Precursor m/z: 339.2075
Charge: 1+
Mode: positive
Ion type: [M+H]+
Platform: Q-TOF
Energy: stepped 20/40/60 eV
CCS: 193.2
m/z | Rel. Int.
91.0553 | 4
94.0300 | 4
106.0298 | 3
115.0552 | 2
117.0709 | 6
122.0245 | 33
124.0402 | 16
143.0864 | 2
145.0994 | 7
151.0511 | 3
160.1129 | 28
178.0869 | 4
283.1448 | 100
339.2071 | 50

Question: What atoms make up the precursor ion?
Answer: C21H27N2O2+
Question: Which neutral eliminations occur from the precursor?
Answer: C4H8 (butene) to 283.1448
Question: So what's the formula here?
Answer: C21H26N2O2
Question: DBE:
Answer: 10
Question: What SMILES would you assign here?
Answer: CC(C)COc1ccc(C(=O)N2CCC(c3ccccc3)C2C)cn1
